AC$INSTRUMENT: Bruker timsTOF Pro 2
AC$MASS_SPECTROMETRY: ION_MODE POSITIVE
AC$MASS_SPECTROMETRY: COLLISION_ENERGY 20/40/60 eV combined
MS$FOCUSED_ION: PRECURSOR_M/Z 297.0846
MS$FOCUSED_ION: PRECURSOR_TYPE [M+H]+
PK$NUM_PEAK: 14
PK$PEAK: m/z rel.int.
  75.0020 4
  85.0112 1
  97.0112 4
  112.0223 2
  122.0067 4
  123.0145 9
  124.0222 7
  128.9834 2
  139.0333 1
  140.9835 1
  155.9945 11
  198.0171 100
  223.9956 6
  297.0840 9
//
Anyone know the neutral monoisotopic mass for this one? 296.0766. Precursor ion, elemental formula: C12H17N4OS2+. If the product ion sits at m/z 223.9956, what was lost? C4H11N. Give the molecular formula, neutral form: C12H16N4OS2. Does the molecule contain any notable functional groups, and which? urea, thiophene. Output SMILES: CCC(C)NC(=O)Nc1nc(-c2sccc2C)ns1.
